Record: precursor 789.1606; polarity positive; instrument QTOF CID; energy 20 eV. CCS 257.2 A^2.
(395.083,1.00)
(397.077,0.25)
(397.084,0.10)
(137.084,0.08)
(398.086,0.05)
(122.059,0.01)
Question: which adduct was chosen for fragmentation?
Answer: [2M+H]+
Question: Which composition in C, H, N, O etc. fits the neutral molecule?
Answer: C18H19ClN2O4S
Question: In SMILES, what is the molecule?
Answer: COc1ccccc1N(C)S(=O)(=O)c1ccc(Cl)c(C(=O)N2CCC2)c1
